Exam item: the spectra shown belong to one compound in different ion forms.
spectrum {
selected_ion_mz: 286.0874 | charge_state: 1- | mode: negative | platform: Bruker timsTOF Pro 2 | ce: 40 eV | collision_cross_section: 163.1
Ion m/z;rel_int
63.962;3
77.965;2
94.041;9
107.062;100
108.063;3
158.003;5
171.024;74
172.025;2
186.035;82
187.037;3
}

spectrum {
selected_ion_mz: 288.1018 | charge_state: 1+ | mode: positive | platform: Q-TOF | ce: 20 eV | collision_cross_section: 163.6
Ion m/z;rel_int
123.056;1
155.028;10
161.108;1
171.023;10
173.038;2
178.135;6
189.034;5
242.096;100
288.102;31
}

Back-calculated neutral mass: 287.0947 from 286.0874 as [M-H]-, 287.0945 from 288.1018 as [M+H]+.
Question: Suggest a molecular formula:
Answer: C11H17N3O4S
Question: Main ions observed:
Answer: from the [M-H]- precursor, 186.035 C6H8N3O2S-, 171.024 C6H7N2O2S-, 158.003 C4H4N3O2S-, 107.062 C6H7N2-
Question: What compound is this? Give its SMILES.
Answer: CC(C)C(NS(=O)(=O)c1cnc2n1CCC2)C(=O)O
